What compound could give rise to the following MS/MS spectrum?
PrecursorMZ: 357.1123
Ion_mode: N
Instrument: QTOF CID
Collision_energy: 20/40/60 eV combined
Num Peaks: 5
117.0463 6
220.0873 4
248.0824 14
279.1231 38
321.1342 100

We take [M+Cl]-, so the intact neutral weighs 357.1123 - 34.9694 = 322.1429 Da.
Elemental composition C18H18N4O2 (-0.2 ppm, RDBE 12), picked from 38 formulas within 10 ppm.
What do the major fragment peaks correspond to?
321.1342 C18H17N4O2-, loss of hydrogen chloride (ClH)
279.1231 C16H15N4O-, loss of C2H3ClO
248.0824 C15H10N3O-, loss of C3H8ClNO
220.0873 C14H10N3-, loss of C4H8ClNO2
117.0463 C7H5N2-, loss of C11H13ClN2O2
Structure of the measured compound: N-{2-[(N-methylacetamido)methyl]phenyl}-1H-1,3-benzodiazole-5-carboxamide, C18H18N4O2, CC(=O)N(C)Cc1ccccc1NC(=O)c1ccc2[nH]cnc2c1.
